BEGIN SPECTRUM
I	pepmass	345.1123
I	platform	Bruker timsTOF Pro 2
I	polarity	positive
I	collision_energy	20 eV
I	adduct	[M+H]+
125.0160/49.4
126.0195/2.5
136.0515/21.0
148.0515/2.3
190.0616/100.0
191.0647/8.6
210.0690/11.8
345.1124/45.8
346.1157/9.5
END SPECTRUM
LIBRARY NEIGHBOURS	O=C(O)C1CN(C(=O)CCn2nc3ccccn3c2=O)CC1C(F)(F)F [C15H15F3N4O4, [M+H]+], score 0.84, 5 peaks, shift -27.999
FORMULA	C17H17ClN4O2
FRAGMENTS	210.0690 C11H13ClNO+, 190.0616 C9H8N3O2+, 125.0160 C7H6Cl+
SMILES	CN(Cc1ccc(Cl)cc1)C(=O)CCn1nc2ccccn2c1=O
